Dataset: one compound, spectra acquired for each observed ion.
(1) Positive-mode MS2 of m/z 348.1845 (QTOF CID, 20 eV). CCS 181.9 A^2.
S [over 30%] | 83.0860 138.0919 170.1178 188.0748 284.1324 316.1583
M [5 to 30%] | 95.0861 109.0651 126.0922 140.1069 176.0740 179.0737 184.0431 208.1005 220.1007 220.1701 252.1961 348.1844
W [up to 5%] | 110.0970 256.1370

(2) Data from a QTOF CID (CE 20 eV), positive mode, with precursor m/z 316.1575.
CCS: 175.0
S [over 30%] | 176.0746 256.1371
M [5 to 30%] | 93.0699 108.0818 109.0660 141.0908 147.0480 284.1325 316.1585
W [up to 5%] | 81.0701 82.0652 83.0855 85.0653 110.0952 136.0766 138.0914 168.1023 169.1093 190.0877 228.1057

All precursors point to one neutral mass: 347.1772 from 348.1845 as [M+H]+, 347.1764 from 316.1575 as [M+H-CH3OH]+.
Formula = C16H29NO5S
Fragments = from the [M+H-CH3OH]+ precursor, 284.1325 C14H22NO3S+; 256.1371 C13H22NO2S+; 176.0746 C7H14NO2S+; 147.0480 C6H11O2S+; 141.0908 C8H13O2+
Smiles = CC(C)CC(CS(=O)(=O)N1CCC2(CC1)CC2C(=O)OC)OC
Name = methyl 6-(2-methoxy-4-methylpentanesulfonyl)-6-azaspiro[2.5]octane-1-carboxylate
